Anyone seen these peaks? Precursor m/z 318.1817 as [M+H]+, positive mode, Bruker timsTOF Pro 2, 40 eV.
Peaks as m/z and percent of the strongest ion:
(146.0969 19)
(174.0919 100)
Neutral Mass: 317.1739
Candidate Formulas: C17H23N3O3 (+1.5 ppm), C12H21F2N7O (-9.9 ppm), C13H19N9O (+10.0 ppm); 23 CHNOPSFCl formulas within 10 ppm
Formula: C17H23N3O3
Groups: amide, lactam, alcohol, tertiary amine, benzene ring, piperidine
Smiles: CN1C(=O)CCc2cc(CN3CCCC(O)(C(N)=O)C3)ccc21
